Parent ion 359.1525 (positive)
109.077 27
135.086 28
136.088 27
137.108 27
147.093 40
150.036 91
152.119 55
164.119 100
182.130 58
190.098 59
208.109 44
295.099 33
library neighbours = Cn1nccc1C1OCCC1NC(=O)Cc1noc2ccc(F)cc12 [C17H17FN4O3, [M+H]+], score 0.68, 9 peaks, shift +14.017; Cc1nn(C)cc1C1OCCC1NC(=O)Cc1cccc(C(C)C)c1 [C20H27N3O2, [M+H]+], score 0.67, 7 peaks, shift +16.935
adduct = [M+H]+
neutral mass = 358.1441
formula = C18H19FN4O3
groups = amide; benzene ring; pyrazole; aryl fluoride
smiles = CCn1nccc1C1OCCC1NC(=O)Cc1noc2ccc(F)cc12
name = N-[(2S,3S)-2-(1-ethyl-1H-pyrazol-5-yl)oxolan-3-yl]-2-(5-fluoro-1,2-benzoxazol-3-yl)acetamide
instrument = Bruker timsTOF Pro 2
collision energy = 40 eV
ccs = 184.8
